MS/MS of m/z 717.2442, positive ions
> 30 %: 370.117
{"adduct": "[2M+Na]+", "formula": "C20H17N3O3", "rdbe": "14", "instrument": "Bruker timsTOF Pro 2", "collision_energy": "stepped 20/40/60 eV", "ccs": "269.0"}
